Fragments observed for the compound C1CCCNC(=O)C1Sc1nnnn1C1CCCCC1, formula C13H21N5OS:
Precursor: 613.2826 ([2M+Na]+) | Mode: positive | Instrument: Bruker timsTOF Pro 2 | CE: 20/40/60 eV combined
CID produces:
mz	Abund %	Ion
134.0583	9	C6H9NNaO+
166.0303	4	C6H9NNaOS+
167.0381	7	C6H7N4S+
208.0521	6
290.1295	11
318.1363	100	C13H21N5NaOS+
613.2845	2
Collision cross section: 251.6
